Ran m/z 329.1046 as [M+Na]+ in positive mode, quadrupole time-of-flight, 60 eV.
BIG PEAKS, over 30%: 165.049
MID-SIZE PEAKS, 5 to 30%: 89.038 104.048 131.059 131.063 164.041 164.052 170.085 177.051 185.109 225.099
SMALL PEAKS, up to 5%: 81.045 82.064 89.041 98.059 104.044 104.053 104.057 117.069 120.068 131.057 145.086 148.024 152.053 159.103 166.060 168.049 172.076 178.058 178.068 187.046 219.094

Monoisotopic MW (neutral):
306.1150
Elemental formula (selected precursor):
C14H18N4NaO2S+
Exercise: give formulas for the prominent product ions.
165.049 C8H9N2S+; 131.063 C5H11N2S+; 131.059 C8H7N2+; 104.048 C7H6N+; 89.038 C7H5+
The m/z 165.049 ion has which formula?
C8H9N2S+
What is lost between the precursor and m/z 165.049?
C6H9N2NaO2
Which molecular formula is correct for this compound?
C14H18N4O2S
From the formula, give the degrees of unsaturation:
8
Q: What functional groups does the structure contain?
amide, imide, nitrile, urea, thioether, pyridine
Suggested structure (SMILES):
Cc1cc(C)c(C#N)c(SC(C(=O)NC(N)=O)C(C)C)n1
What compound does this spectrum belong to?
{2-[(3-cyano-4,6-dimethylpyridin-2-yl)sulfanyl]-3-methylbutanoyl}urea
